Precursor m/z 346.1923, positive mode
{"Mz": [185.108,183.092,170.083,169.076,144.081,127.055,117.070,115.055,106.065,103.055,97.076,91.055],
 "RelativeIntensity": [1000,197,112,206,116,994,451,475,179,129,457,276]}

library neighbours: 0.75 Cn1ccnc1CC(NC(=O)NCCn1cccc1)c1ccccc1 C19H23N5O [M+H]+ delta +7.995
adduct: [M+H]+
formula: C22H23N3O
fragments: 185.108 C12H13N2+, 183.092 C12H11N2+, 169.076 C11H9N2+, 127.055 C10H7+, 117.070 C9H9+, 115.055 C9H7+, 97.076 C5H9N2+, 91.055 C7H7+
diagnostic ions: 91.055 = benzyl/tropylium
smiles: Cn1ccnc1CC(NC(=O)C1CC1c1ccccc1)c1ccccc1
instrument: Bruker timsTOF Pro 2
collision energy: 60 eV
ccs: 194.2
